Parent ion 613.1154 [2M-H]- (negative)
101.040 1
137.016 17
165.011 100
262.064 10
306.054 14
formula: C15H14ClNO4
groups: carboxylic acid; amide; benzene ring; pyrrolidine; furan; aryl chloride
smiles: Cc1c(C(=O)N2CCC(C(=O)O)C2)oc2ccc(Cl)cc12
instrument: Bruker timsTOF Pro 2
collision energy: 60 eV
ccs: 226.9
